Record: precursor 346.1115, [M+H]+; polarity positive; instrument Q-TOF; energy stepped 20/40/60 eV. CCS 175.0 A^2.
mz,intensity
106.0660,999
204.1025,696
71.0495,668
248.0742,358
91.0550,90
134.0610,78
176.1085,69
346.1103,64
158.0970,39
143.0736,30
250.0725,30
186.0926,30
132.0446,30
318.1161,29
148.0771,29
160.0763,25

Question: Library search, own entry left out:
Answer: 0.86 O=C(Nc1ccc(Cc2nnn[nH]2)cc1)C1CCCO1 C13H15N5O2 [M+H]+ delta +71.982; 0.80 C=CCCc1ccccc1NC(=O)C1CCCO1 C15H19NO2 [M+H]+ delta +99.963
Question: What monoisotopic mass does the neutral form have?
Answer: 345.1035
Question: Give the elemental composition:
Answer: C18H19NO4S
Question: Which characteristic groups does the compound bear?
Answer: amide, sulfone, benzene ring
Question: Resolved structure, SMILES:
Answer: O=C(Nc1ccccc1CS(=O)(=O)c1ccccc1)C1CCCO1
